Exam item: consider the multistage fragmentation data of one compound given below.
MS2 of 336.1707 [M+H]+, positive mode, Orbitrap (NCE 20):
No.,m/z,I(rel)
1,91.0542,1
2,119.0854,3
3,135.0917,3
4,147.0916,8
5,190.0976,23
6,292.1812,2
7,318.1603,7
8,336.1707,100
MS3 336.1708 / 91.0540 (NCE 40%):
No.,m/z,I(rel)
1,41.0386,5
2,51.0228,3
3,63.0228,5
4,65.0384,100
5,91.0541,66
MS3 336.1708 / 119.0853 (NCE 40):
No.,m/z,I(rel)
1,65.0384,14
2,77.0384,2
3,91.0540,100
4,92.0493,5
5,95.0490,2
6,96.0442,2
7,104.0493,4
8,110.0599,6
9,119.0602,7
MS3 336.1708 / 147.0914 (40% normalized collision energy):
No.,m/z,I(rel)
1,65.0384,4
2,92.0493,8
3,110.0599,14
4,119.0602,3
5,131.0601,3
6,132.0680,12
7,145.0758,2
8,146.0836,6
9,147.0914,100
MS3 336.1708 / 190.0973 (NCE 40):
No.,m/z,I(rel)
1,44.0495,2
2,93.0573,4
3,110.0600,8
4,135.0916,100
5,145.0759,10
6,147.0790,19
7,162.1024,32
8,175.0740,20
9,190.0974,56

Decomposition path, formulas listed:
C20H22N3O2+, minus C13H15N3O2 gives C7H7+
C20H22N3O2+, minus C11H11N3O2 gives C9H11+
C20H22N3O2+, minus C11H11NO2 gives C9H11N2+
C20H22N3O2+, minus C10H10O gives C10H12N3O+
{"formula": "C20H21N3O2", "smiles": "CCC(C(=O)Nc1c(C)nc2ccc(C)cn2c1=O)c1ccccc1"}
